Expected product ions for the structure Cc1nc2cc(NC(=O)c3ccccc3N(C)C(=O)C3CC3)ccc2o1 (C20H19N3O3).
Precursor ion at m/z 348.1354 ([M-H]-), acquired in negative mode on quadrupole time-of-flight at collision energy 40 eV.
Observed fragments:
85.0290[9]
104.0494[2] C7H6N-
106.0663[51] C7H8N-
147.0551[35] C8H7N2O-
157.0526[2] C10H7NO-
158.0605[2] C10H8NO-
173.0357[19] C9H5N2O2-
174.0921[2] C11H12NO-
215.0820[100] C12H11N2O2-
280.1093[36] C16H14N3O2-
